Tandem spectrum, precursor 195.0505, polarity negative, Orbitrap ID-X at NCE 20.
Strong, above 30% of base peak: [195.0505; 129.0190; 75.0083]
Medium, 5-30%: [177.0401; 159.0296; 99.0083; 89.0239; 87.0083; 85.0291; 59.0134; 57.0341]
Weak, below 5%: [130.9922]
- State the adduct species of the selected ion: [M-H]-
- Assigned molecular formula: C6H12O7
- Name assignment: gluconic acid
- Elucidated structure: O=C(O)C(O)C(O)C(O)C(O)CO
